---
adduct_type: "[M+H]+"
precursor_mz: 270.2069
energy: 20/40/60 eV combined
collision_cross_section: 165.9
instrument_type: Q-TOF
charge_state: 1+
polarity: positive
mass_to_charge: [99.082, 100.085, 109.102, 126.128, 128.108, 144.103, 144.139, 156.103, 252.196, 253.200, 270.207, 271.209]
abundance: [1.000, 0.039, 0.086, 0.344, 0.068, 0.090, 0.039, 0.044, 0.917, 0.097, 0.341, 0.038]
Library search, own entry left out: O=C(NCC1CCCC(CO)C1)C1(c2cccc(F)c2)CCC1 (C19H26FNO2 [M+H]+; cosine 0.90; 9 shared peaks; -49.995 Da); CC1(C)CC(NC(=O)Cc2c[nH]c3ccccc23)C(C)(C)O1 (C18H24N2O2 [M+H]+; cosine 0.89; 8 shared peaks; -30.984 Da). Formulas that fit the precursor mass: C15H27NO3 (+2.0 ppm), C13H24FN5 (-7.2 ppm), C8H24FN7O2 (+7.7 ppm). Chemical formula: C15H27NO3. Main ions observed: 252.196 C15H26NO2+, 156.103 C8H14NO2+, 144.139 C8H18NO+, 144.103 C7H14NO2+, 128.108 C7H14NO+, 126.128 C8H16N+, 109.102 C8H13+, 99.082 C6H11O+. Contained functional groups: amide, alcohol. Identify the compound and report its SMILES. C(NC(=O)C1OC(C)CC1C)C(O)C1CCCCC1.
